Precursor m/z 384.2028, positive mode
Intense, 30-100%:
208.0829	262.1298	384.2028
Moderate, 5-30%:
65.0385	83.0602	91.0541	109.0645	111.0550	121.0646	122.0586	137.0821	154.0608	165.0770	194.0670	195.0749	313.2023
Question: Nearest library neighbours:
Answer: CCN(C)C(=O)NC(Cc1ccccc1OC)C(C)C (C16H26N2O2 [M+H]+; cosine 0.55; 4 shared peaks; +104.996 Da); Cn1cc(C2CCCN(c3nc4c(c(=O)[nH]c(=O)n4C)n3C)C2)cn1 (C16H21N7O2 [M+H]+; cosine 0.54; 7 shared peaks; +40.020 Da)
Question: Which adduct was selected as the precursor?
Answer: [M+H]+
Question: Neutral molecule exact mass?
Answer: 383.1957
Question: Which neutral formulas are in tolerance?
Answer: C20H25N5O3 (-0.6 ppm), C11H27FN9O3P (-0.9 ppm), C15H25F4N5O2 (+2.8 ppm), C15H34ClN5S2 (+2.9 ppm), C17H32ClF2N3S (-4.8 ppm); 26 CHNOPSFCl formulas within 5 ppm
Question: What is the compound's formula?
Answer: C20H25N5O3
Question: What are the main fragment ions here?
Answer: 262.1298 C12H16N5O2+; 208.0829 C8H10N5O2+; 91.0541 C7H7+
Question: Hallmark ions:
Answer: 91.0541 = benzyl/tropylium
Question: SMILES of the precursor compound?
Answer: N1(c2nc3c(c(=O)[nH]c(=O)n3C)n2C)CCC(Cc2ccccc2OC)CC1
Question: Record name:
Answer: 8-{4-[(2-methoxyphenyl)methyl]piperidin-1-yl}-3,7-dimethyl-2,3,6,7-tetrahydro-1H-purine-2,6-dione
Question: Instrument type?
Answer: Orbitrap ID-X, MSn scans merged into one pseudo-MS2
Question: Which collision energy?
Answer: NCE 20/40/45/60 merged
